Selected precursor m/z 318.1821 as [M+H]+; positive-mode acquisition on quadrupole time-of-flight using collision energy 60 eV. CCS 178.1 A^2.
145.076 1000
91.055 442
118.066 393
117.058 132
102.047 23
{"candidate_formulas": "C17H23N3O3 (+2.8 ppm), C17H26ClF2N (+8.3 ppm), C22H23NO (-9.9 ppm); 23 CHNOPSFCl formulas within 10 ppm", "formula": "C17H23N3O3", "fragments": "145.076 C9H9N2+", "groups": "carboxylic acid, amide, benzene ring, pyrazole", "smiles": "Cn1nc(CC(=O)N(CC(=O)O)CC(C)(C)C)c2ccccc21"}
